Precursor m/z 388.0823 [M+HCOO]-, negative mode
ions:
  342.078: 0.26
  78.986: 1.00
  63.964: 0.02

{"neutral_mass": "343.0854", "formula": "C16H16F3NO2S", "smiles": "CS(=O)(=O)Cc1ccccc1NCc1ccccc1C(F)(F)F", "instrument": "Bruker timsTOF Pro 2", "collision_energy": "20/40/60 eV combined", "ccs": "183.7"}
